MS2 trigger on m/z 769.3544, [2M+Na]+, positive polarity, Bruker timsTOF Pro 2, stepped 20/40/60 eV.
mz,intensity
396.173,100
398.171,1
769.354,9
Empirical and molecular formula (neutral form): C20H27N3O2S
